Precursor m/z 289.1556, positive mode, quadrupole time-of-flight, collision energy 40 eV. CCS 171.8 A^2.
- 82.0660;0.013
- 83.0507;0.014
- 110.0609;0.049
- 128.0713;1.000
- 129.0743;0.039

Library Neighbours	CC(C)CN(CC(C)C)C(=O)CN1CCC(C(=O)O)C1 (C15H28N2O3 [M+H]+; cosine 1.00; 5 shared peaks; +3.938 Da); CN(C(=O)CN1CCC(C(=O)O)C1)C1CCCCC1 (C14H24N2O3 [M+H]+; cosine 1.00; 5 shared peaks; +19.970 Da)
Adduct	[M+H]+
Formula	C16H20N2O3
Smiles	CC1Cc2ccccc2N1C(=O)CN1CCC(C(=O)O)C1
Name	1-[2-(2-methyl-2,3-dihydro-1H-indol-1-yl)-2-oxoethyl]pyrrolidine-3-carboxylic acid
